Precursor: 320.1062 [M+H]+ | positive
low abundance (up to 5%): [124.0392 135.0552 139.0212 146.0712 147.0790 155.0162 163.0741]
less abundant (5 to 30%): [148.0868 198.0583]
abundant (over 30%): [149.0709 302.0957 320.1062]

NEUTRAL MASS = 319.0991
FORMULA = C15H17N3O3S
FRAGMENTS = 302.0957 C15H16N3O2S+; 198.0583 C9H12NO2S+; 155.0162 C7H7O2S+; 149.0709 C8H9N2O+; 148.0868 C8H10N3+; 147.0790 C8H9N3+; 146.0712 C8H8N3+; 139.0212 C7H7OS+
NEUTRAL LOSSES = H2O (water) to 302.0957
GROUPS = amide; sulfonamide; benzene ring; pyridine
SMILES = Cc1ccc(S(=O)(=O)NCCNC(=O)c2ccccn2)cc1
INSTRUMENT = Orbitrap ID-X
COLLISION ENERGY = 20% (normalized)
